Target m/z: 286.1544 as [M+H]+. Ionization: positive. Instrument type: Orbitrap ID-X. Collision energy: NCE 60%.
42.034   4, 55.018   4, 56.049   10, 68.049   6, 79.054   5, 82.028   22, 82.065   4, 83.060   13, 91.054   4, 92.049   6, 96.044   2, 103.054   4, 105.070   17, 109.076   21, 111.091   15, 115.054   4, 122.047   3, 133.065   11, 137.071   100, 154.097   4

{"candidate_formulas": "C11H20ClN7 (+0.9 ppm), C16H19N3O2 (-2.1 ppm), C9H24FN5S2 (+4.9 ppm); 10 CHNOPSFCl formulas within 5 ppm", "formula": "C16H19N3O2", "rdbe": "9", "groups": "amide, alcohol, benzene ring, pyrazole", "smiles": "CCc1nn(C)cc1C(=O)NC1c2ccccc2CC1O"}
